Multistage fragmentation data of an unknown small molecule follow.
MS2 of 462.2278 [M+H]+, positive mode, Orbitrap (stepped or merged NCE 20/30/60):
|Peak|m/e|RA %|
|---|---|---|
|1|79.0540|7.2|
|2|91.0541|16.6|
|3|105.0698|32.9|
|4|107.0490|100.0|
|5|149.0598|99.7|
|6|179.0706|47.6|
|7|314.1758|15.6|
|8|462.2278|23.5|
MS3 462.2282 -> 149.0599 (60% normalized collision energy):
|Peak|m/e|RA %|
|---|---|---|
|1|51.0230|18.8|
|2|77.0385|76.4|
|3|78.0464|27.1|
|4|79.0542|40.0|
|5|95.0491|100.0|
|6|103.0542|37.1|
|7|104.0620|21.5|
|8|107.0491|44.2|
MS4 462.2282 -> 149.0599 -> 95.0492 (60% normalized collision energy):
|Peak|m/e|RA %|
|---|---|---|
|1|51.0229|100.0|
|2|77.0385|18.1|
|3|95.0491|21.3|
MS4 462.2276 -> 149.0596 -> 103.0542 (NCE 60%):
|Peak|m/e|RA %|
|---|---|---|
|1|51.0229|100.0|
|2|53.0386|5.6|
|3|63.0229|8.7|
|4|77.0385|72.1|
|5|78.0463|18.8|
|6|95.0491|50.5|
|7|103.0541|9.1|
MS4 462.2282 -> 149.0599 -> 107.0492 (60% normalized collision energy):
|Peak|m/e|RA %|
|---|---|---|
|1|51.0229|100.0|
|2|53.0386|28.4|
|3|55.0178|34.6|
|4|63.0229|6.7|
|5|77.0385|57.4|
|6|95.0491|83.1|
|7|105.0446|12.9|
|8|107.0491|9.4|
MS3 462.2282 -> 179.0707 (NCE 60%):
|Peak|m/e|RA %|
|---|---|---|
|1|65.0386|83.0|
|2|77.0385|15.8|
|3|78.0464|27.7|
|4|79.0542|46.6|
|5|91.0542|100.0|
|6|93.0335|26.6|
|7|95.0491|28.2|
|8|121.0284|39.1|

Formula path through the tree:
C28H32NO5+ -(C19H23NO3)-> C9H9O2+ -(C3H2O)-> C6H7O+
C28H32NO5+ -(C19H23NO3)-> C9H9O2+ -(CH2O2)-> C8H7+
C28H32NO5+ -(C19H23NO3)-> C9H9O2+ -(C2H2O)-> C7H7O+
C28H32NO5+ -(C18H21NO2)-> C10H11O3+
Formula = C28H31NO5
Smiles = COc1cc(C(=O)N(CCCc2ccccc2)Cc2ccc(CC(=O)O)cc2)cc(OC)c1C
